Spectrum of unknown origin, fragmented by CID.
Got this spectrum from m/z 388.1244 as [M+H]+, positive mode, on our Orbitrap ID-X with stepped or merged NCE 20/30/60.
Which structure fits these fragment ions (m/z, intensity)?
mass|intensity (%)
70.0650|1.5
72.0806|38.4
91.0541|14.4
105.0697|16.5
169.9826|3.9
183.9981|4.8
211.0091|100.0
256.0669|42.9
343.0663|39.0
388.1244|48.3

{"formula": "C20H22ClN3OS", "smiles": "c12cccc(Cl)c1nc(N(CCN(C)C)C(=O)CCc1ccccc1)s2"}
